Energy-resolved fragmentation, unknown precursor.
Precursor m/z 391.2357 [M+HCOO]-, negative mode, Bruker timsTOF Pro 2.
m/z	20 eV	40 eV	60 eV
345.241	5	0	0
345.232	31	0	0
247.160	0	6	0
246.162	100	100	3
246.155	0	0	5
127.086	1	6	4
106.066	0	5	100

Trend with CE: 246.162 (C14H20N3O-) dominant early, 106.066 (C7H8N-) dominant late.
Fragment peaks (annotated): 345.232 C19H29N4O2-, 246.162 C14H20N3O-, 106.066 C7H8N-. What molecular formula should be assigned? C19H30N4O2. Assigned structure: O=C(NCC(C)C)N1CCCC(C(=O)NCCc2ccc(C)nc2)C1.
